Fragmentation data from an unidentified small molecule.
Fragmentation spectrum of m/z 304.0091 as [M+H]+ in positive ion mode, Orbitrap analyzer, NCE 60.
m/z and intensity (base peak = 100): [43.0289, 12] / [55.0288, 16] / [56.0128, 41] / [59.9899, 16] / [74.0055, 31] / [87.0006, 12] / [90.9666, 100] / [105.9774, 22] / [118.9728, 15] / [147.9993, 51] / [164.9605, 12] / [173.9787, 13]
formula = C7H9N7OS3
smiles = CSc1nnc(NC(=O)CSc2nnnn2C)s1
name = N-[5-(methylsulfanyl)-1,3,4-thiadiazol-2-yl]-2-[(1-methyl-1H-tetrazol-5-yl)sulfanyl]acetamide
